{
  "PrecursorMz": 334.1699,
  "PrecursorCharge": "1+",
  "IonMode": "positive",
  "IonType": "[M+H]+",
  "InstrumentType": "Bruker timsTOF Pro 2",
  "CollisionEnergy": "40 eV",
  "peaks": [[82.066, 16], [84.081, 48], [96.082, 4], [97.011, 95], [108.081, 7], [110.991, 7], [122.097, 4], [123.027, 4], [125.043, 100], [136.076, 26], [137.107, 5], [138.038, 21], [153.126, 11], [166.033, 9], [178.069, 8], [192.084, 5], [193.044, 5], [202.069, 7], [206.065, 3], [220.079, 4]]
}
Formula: C16H23N5OS
Groups: amide; secondary amine; piperidine; thiophene
Smiles: CCC(NC(=O)c1nnn(C2CCNCC2)c1C)c1cccs1
